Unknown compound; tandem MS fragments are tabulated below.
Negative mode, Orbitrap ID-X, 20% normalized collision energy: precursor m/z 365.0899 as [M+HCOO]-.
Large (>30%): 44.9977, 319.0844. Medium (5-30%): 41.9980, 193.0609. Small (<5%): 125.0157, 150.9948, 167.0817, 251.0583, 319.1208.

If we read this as [M+HCOO]-, the neutral should be 365.0899 - 44.9982 = 320.0917 Da.
Mass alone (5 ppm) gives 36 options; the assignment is C16H17ClN2O3, error -3.4 ppm, RDBE 9.
Explained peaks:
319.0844 C16H16ClN2O3-, loss of formic acid from the adduct (CH2O2)
193.0609 C9H9N2O3-, loss of C8H9ClO2
150.9948 C8H4ClO-, loss of C9H14N2O4
125.0157 C7H6Cl-, loss of C10H12N2O5
41.9980 CNO-, loss of C16H18ClNO4; cyanate
Observed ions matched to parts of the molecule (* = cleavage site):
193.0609 *C(=O)NCCCNC(=O)c1ccco1
150.9948 *C(=O)Cc1ccc(Cl)cc1
125.0157 *Cc1ccc(Cl)cc1
Our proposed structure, O=C(Cc1ccc(Cl)cc1)NCCCNC(=O)c1ccco1, matches the formula C16H17ClN2O3.
